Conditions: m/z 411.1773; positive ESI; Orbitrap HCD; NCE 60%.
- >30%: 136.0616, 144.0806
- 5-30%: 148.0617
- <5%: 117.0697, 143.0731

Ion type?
[M+H]+
So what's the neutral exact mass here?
410.1703
Chemical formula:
C20H22N6O4
Proposed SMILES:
OCC1OC(n2cnc3c(NCCc4c[nH]c5ccccc45)ncnc32)C(O)C1O
Compound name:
A2AR-agonist-1
